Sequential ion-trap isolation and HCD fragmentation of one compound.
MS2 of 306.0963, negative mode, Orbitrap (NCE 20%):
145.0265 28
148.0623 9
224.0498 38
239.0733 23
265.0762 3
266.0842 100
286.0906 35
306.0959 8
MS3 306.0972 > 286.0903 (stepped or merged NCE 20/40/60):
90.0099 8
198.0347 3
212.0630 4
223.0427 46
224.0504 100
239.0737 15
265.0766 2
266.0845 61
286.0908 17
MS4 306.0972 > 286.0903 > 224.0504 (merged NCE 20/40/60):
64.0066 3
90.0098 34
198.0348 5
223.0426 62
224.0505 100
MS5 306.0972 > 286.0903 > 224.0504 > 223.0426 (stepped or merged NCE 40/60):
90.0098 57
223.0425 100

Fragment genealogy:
C14H11F3N5- -(FH)-> C14H10F2N5-
{"adduct": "[M-H]-", "formula": "C14H12F3N5", "smiles": "Cn1ncc2c(NCCc3ccc(F)c(F)c3F)ncnc21", "name": "1-methyl-N-[2-(2,3,4-trifluorophenyl)ethyl]-1H-pyrazolo[3,4-d]pyrimidin-4-amine"}
